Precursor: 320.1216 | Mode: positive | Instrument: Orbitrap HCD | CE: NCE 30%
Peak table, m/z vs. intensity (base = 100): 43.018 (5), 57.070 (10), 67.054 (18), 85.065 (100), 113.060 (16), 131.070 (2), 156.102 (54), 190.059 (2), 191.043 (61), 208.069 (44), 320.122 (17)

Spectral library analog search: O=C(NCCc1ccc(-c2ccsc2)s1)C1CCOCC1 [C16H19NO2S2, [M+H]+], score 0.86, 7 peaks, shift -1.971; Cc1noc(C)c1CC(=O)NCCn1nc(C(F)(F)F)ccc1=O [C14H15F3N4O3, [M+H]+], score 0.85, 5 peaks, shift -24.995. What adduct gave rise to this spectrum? [M+H]+. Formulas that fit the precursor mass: C13H16F3N3O3 (-0.2 ppm), C14H20F2NO3P (-1.8 ppm), C11H21N5O2S2 (+2.1 ppm); 24 CHNOPSFCl formulas within 5 ppm. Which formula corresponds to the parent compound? C13H16F3N3O3. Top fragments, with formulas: 208.069 C7H9F3N3O+; 191.043 C7H6F3N2O+; 156.102 C8H14NO2+; 113.060 C6H9O2+; 85.065 C5H9O+; 67.054 C5H7+; 57.070 C4H9+; 43.018 C2H3O+. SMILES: n1(CCNC(=O)C2CCOCC2)nc(C(F)(F)F)ccc1=O.
